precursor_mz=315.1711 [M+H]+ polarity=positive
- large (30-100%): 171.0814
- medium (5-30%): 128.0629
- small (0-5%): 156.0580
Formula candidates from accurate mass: C18H22N2O3 (+2.5 ppm), C10H26N4O5S (+4.6 ppm), C15H26N2O3S (-8.2 ppm), C11H27FN4OS2 (+8.9 ppm); 35 CHNOPSFCl formulas within 10 ppm
Chemical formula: C18H22N2O3
Which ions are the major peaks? 171.0814 C12H11O+; 156.0580 C11H8O+; 128.0629 C10H8+
Deduced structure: COc1ccc2cc(CN3CC(OC)CC3C(N)=O)ccc2c1
What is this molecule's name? (2S,4S)-4-methoxy-1-[(6-methoxynaphthalen-2-yl)methyl]pyrrolidine-2-carboxamide
MS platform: Bruker timsTOF Pro 2
Collision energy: 40 eV
CCS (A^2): 177.2
